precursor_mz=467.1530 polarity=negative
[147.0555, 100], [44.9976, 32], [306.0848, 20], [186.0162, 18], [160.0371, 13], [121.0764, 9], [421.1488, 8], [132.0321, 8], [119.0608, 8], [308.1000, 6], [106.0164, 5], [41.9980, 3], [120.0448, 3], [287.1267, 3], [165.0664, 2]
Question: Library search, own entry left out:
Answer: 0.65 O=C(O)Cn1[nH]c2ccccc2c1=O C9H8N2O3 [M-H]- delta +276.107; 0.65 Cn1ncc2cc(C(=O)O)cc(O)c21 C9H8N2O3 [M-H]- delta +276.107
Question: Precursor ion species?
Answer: [M+HCOO]-
Question: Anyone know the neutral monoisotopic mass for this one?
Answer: 422.1566
Question: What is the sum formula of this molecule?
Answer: C20H21F3N4O3
Question: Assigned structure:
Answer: O=C(Cn1nc(C(=O)N2CCOCC2)cc1C1CC1)Nc1cccc(C(F)(F)F)c1
Question: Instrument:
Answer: Orbitrap ID-X
Question: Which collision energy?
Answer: NCE 60%
